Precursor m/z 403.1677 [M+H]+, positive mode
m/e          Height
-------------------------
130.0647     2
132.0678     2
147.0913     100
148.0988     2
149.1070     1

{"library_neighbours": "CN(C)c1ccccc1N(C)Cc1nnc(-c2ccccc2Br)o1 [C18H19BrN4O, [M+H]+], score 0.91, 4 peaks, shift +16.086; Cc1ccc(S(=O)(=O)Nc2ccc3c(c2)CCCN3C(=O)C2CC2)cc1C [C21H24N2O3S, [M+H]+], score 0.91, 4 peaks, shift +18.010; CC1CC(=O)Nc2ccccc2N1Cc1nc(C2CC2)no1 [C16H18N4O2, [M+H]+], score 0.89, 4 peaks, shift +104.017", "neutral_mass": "402.1613", "candidate_formulas": "C15H29Cl2FN4O3 (+0.9 ppm), C21H26N2O4S (-2.2 ppm), C10H22F3N10O2P (-3.2 ppm); 69 CHNOPSFCl formulas within 5 ppm", "formula": "C21H26N2O4S", "fragments": "147.0913 C9H11N2+", "groups": "amide, methoxy, aniline nitrogen, sulfonamide, benzene ring", "smiles": "COc1ccc(S(=O)(=O)Nc2ccc3c(c2)CCCN3C(=O)C(C)C)cc1C", "instrument": "Orbitrap ID-X", "collision_energy": "60% (normalized)"}
